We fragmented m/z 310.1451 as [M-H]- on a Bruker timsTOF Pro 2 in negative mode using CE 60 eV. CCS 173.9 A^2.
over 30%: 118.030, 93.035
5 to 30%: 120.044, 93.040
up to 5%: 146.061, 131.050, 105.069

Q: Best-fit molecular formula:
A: C19H21NO3
Q: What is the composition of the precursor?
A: C19H20NO3-
Q: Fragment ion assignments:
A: 120.044 C7H6NO-, 118.030 C7H4NO-, 93.035 C6H5O-
Q: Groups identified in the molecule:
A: amide, alcohol, benzene ring
Q: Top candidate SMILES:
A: Cc1ccccc1CC(=O)NC1c2ccccc2OCC1CO
